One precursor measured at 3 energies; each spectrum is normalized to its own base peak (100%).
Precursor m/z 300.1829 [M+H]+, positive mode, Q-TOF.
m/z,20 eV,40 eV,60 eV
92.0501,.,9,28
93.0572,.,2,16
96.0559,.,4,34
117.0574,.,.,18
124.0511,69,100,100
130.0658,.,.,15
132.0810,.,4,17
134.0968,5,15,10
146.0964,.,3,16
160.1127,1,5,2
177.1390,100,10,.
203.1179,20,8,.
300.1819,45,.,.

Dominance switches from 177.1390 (C11H17N2+) to 124.0511 (C5H6N3O+) across the collision energy range.
Major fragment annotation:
203.1179 C12H15N2O+; 177.1390 C11H17N2+; 146.0964 C10H12N+; 134.0968 C9H12N+; 132.0810 C9H10N+; 130.0658 C9H8N+; 124.0511 C5H6N3O+; 117.0574 C8H7N+
Formula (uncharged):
C16H21N5O
Candidate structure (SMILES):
Cn1nccc1NC(=O)N1CCC(Cc2cccnc2)CC1
Name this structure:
N-(1-methyl-1H-pyrazol-5-yl)-4-[(pyridin-3-yl)methyl]piperidine-1-carboxamide
